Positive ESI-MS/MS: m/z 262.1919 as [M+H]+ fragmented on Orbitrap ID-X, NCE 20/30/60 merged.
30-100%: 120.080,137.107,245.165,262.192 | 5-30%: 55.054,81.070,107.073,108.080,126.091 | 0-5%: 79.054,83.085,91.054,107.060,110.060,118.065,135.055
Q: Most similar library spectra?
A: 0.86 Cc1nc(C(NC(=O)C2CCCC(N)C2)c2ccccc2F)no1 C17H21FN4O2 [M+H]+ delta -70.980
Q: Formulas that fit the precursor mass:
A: C15H23N3O (+2.0 ppm), C12H24FN3O2 (-2.4 ppm), C13H28NO2P (-4.4 ppm)
Q: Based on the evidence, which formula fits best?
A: C15H23N3O
Q: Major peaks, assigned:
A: 245.165 C15H21N2O+, 137.107 C8H13N2+, 126.091 C7H12NO+, 120.080 C8H10N+, 108.080 C7H10N+, 107.073 C7H9N+, 81.070 C6H9+, 55.054 C4H7+
Q: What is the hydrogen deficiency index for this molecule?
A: 6
Q: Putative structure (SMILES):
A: Cc1ccncc1CCNC(=O)C1CCC(N)CC1
